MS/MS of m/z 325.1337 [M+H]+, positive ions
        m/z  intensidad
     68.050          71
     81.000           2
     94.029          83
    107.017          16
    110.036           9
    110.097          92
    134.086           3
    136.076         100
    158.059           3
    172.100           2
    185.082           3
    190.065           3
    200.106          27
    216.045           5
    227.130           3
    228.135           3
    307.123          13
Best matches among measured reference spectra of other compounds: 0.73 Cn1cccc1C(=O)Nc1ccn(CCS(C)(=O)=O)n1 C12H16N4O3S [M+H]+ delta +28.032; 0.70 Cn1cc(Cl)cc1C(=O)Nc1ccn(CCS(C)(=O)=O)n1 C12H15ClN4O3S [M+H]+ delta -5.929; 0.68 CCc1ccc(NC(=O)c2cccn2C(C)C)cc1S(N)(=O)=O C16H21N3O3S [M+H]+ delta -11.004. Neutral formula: C14H20N4O3S. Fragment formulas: 136.076 C8H10NO+, 110.097 C7H12N+, 94.029 C5H4NO+. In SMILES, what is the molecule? C(Cn1ccc(NC(=O)c2cccn2C(C)C)n1)S(C)(=O)=O. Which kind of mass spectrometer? Bruker timsTOF Pro 2. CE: 40 eV. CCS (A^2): 176.9.
